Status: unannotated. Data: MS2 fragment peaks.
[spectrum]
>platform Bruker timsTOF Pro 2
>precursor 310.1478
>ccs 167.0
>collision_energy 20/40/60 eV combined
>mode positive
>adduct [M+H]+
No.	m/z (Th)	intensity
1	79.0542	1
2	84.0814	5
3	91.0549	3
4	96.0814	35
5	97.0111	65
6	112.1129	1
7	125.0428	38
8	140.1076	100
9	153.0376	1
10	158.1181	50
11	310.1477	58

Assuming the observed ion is [M+H]+, M is 310.1478 - 1.0073 = 309.1405 Da.
Exam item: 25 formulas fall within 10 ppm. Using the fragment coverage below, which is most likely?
C16H23NO3S +2.1 ppm, 100%
C10H24N5O2PS +5.5 ppm, 100%
C9H20FN7O2S +7.1 ppm, 100%
C11H21F2N5OS -9.6 ppm, 100%
Both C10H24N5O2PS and C16H23NO3S rationalize the MS/MS pattern to the same extent, and the correct formula is C16H23NO3S (+2.1 ppm, RDBE 6).
Here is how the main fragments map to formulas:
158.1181 C8H16NO2+, loss of C8H8OS
140.1076 C8H14NO+, loss of C8H10O2S
125.0428 C7H9S+, loss of C9H15NO3
97.0111 C5H5S+, loss of C11H19NO3
96.0814 C6H10N+, loss of C10H14O3S
84.0814 C5H10N+, loss of C11H14O3S; tetrahydropyridinium (piperidine type)
Structural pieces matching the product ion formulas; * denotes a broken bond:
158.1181 *N1CCCC(CCC(=O)O)C1
125.0428 *C(C)Cc1cccs1
97.0111 *Cc1cccs1
96.0814 *CC1CCCN(*)C1
This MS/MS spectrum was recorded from CC(Cc1cccs1)C(=O)N1CCCC(CCC(=O)O)C1, which has the formula C16H23NO3S.
